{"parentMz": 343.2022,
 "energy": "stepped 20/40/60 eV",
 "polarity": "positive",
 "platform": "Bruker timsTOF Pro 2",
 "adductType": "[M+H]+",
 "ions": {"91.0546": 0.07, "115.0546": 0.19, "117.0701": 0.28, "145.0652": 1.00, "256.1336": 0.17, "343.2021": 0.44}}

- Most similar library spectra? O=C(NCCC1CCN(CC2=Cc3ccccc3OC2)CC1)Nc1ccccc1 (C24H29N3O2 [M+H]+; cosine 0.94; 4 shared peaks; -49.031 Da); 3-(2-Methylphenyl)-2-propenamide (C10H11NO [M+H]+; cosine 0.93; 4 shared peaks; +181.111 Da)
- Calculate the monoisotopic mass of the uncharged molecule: 342.1943
- Which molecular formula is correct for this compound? C20H26N2O3
- Any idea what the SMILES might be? O=C(c1ccc2c(c1)CCC2)N1CCCC(C(=O)N2CCOCC2)C1
